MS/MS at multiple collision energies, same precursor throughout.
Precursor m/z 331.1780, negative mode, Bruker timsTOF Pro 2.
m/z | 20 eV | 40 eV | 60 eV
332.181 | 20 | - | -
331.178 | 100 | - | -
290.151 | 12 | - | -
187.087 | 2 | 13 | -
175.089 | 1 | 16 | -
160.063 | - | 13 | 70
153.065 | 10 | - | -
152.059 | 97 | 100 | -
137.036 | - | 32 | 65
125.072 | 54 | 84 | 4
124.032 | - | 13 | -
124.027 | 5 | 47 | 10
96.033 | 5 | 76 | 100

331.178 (C17H23N4O3-) rules the low-energy spectrum, and 96.033 (C4H4N2O-) rules the high-energy one.
adduct: [M-H]-
fragments: 290.151 C15H20N3O3-; 187.087 C11H11N2O-; 175.089 C10H11N2O-; 160.063 C9H8N2O-; 152.059 C7H8N2O2-; 137.036 C6H5N2O2-; 125.072 C6H9N2O-; 124.027 C5H4N2O2-
formula: C17H24N4O3
smiles: CCc1onc(C)c1NC(=O)C1CCOC1c1c(C)nn(C)c1C
